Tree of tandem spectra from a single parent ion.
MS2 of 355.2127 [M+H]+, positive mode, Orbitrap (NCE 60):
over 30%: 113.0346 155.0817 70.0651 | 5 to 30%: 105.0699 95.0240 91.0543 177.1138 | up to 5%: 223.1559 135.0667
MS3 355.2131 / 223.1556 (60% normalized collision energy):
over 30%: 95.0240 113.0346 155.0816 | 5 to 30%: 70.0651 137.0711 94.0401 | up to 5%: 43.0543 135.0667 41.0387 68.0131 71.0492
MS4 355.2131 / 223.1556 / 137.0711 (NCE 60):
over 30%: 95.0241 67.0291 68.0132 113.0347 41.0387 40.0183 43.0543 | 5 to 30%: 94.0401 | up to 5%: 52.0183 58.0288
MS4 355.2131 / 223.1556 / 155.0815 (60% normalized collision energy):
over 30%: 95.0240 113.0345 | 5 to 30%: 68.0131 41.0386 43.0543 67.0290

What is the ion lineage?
C20H27N4O2+, minus C9H8O gives C11H19N4O+, minus C4H10N2 gives C7H9N2O+
Give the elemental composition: C20H26N4O2
Any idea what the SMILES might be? CC(C)n1cnc(C(=O)NC2CCN(C(=O)CCc3ccccc3)C2)c1
Any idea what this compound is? N-[1-(3-phenylpropanoyl)pyrrolidin-3-yl]-1-(propan-2-yl)-1H-imidazole-4-carboxamide
